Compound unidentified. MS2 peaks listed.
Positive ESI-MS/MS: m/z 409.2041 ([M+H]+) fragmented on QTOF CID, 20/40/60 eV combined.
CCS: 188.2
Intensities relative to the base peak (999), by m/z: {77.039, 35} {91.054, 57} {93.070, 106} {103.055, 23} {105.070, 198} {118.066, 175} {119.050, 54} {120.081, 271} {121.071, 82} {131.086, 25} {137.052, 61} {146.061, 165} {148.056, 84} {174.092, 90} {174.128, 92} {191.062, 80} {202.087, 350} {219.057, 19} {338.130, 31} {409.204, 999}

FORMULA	C23H25FN4O2
SMILES	c1cc(-c2noc(CCC(=O)NCc3ccccc3CN3CCCC3)n2)ccc1F
NAME	3-[3-(4-fluorophenyl)-1,2,4-oxadiazol-5-yl]-N-({2-[(pyrrolidin-1-yl)methyl]phenyl}methyl)propanamide
